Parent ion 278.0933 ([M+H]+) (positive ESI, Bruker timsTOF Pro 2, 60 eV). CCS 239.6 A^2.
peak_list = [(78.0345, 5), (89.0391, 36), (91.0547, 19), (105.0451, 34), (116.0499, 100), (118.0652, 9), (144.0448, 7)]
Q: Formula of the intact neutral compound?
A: C16H11N3O2
Q: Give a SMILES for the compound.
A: N#Cc1ccc(O)c(NC(=O)c2ccc3[nH]ccc3c2)c1
